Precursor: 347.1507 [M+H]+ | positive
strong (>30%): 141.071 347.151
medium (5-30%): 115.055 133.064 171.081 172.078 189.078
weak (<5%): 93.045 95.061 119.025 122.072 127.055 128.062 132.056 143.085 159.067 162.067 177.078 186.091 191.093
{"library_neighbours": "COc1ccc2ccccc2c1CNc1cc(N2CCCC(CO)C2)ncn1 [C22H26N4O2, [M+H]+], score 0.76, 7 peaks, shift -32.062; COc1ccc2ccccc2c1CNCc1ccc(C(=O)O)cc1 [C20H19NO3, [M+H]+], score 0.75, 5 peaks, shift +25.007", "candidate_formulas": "C20H18N4O2 (+1.3 ppm), C17H22ClF3N2 (+3.1 ppm), C15H24FN2O4P (-6.8 ppm), C17H28ClO3P (-8.8 ppm); 71 CHNOPSFCl formulas within 10 ppm", "formula": "C20H18N4O2", "fragments": "189.078 C9H9N4O+, 172.078 C11H10NO+, 171.081 C12H11O+, 141.071 C11H9+, 115.055 C9H7+", "groups": "amide; methoxy; benzene ring; pyridine", "smiles": "Cc1nnc2ccc(C(=O)NCc3c(OC)ccc4ccccc34)cn12", "instrument": "Bruker timsTOF Pro 2", "collision_energy": "stepped 20/40/60 eV", "ccs": "189.3"}
